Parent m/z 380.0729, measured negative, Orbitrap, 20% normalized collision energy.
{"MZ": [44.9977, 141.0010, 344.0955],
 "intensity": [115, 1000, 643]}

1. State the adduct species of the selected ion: [M+Cl]-
2. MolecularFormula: C18H19NO4S
3. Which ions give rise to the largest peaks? 344.0955 C18H18NO4S-; 141.0010 C6H5O2S-
4. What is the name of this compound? N-(3-acetylphenyl)-4-(benzenesulfonyl)butanamide
5. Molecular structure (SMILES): CC(=O)c1cccc(NC(=O)CCCS(=O)(=O)c2ccccc2)c1
